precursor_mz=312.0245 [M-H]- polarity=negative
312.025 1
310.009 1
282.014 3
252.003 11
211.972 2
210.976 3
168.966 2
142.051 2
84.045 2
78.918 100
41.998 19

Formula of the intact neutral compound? C13H16BrNO3
Predicted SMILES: Cc1c(Br)cccc1C(=O)NC1(CO)CCOC1
Which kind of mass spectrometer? Orbitrap ID-X
Which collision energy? NCE 45%
